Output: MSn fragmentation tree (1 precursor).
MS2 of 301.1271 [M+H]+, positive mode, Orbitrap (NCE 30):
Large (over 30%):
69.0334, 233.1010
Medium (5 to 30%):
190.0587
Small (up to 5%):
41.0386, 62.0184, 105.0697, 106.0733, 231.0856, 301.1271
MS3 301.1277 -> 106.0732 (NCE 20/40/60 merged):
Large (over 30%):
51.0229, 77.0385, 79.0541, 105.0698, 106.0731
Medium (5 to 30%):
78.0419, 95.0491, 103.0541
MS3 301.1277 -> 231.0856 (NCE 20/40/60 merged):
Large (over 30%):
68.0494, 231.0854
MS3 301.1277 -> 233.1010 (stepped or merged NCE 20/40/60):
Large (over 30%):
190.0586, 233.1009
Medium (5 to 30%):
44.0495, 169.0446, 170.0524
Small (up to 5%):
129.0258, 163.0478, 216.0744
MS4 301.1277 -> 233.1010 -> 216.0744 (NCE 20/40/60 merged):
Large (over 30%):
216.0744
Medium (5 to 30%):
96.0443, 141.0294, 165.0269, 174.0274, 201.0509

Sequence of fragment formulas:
C13H16F3N4O+ -(C4H6O)-> C9H10F3N4+
C13H16F3N4O+ -(C4H4O)-> C9H12F3N4+ -(H3N)-> C9H9F3N3+
Q: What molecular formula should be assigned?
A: C13H15F3N4O
Q: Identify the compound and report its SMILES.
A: O=C(C1CC1)N1CCN(c2nccc(C(F)(F)F)n2)CC1
